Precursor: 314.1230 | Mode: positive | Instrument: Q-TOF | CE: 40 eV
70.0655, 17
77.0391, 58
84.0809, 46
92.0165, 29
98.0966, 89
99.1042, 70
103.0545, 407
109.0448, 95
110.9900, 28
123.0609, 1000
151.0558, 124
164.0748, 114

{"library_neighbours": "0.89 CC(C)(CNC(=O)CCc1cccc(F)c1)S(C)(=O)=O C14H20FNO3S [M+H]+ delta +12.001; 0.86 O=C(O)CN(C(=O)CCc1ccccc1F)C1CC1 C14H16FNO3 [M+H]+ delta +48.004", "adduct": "[M+H]+", "neutral_mass": "313.1148", "formula": "C15H20FNO3S", "fragments": "164.0748 C6H14NO2S+, 151.0558 C9H8FO+, 123.0609 C8H8F+, 109.0448 C7H6F+, 103.0545 C8H7+, 99.1042 C6H13N+, 98.0966 C6H12N+, 77.0391 C6H5+", "smiles": "CC1(C)CN(C(=O)CCc2cccc(F)c2)CCS1(=O)=O"}
